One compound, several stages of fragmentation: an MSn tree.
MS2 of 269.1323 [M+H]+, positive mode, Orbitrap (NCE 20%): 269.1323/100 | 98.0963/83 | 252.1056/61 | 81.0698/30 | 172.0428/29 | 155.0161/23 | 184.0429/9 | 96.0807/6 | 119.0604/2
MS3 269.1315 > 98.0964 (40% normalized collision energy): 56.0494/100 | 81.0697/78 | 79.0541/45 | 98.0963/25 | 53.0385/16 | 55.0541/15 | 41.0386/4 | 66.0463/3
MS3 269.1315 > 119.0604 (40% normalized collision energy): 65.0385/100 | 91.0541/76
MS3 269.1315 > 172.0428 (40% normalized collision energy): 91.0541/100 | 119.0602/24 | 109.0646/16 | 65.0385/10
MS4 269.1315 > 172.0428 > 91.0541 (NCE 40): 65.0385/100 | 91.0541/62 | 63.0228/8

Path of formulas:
C13H21N2O2S+ -(C7H9NO2S)-> C6H12N+
C13H21N2O2S+ -(C6H11N)-> C7H10NO2S+ -(H3NO2S)-> C7H7+
Formula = C13H20N2O2S
Smiles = Cc1ccc(S(=O)(=O)NC2CCCCC2N)cc1
